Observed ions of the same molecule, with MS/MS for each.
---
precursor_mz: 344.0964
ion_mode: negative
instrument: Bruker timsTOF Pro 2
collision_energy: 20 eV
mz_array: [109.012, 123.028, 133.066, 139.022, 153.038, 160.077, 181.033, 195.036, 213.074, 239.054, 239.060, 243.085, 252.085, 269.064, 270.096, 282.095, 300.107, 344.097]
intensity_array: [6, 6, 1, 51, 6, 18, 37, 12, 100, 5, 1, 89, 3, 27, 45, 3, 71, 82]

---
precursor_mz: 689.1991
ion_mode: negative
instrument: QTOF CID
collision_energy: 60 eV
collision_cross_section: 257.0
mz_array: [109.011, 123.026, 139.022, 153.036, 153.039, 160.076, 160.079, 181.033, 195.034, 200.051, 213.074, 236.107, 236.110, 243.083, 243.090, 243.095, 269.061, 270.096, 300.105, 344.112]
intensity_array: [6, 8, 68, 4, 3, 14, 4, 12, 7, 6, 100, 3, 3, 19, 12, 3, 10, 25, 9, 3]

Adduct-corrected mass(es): 345.1037 from 344.0964 as [M-H]-, 345.1032 from 689.1991 as [2M-H]-.
Which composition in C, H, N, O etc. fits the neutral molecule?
C18H19NO4S
Peak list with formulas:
from the [2M-H]- precursor, 300.105 C17H18NO2S-; 270.096 C16H16NOS-; 181.033 C9H9O2S-; 160.076 C10H10NO-; 139.022 C7H7OS-
What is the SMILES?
Cc1ccc(CN(CC(=O)O)C(=O)c2cc3c(s2)CCOC3)cc1
